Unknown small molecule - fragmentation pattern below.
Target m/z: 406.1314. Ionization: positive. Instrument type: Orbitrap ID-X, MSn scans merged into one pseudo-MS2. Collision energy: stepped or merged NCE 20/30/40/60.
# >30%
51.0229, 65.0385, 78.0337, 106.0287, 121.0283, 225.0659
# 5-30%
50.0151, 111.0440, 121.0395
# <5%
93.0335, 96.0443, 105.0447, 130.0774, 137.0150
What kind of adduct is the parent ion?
[M+H]+
Monoisotopic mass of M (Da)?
405.1244
Parent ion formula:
C23H21ClN3O2+
Annotated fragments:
225.0659 C13H9N2O2+; 121.0395 C6H5N2O+; 106.0287 C6H4NO+; 78.0337 C5H4N+; 51.0229 C4H3+
m/z 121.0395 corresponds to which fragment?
C6H5N2O+
What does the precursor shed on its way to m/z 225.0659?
C10H12ClN
Determine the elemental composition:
C23H20ClN3O2
Determine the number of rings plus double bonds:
15
Functional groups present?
amide, benzene ring, pyridine, aryl chloride
2D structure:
O=C(NCC1(c2ccc(Cl)cc2)CC1)c1ccc(NC(=O)c2ccncc2)cc1
